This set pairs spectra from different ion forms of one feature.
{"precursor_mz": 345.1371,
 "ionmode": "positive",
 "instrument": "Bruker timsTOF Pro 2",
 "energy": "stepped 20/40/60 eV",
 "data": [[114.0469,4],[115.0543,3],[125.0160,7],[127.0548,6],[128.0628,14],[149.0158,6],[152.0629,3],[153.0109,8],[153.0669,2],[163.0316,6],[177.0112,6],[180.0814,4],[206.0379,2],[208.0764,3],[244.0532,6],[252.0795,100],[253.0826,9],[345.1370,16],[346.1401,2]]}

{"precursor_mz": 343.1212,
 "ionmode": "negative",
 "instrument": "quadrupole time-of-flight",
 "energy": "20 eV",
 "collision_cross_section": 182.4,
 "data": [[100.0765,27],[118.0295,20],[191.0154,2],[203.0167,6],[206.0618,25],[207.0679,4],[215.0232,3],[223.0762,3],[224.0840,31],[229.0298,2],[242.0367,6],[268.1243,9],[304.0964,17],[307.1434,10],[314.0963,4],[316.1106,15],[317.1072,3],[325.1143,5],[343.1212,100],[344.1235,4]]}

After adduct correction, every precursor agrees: 344.1298 from 345.1371 as [M+H]+, 344.1285 from 343.1212 as [M-H]-.
Formula: C19H21ClN2O2
Fragments: from the [M+H]+ precursor, 252.0795 C13H15ClNO2+; 244.0532 C14H11ClNO+; 177.0112 C10H6ClO+; 153.0109 C8H6ClO+; 125.0160 C7H6Cl+
Smiles: C#CCN(CC#C)C(=O)c1cc(CNC(=O)C(C)(C)C)ccc1Cl
Name: 2-chloro-5-[(2,2-dimethylpropanamido)methyl]-N,N-bis(prop-2-yn-1-yl)benzamide
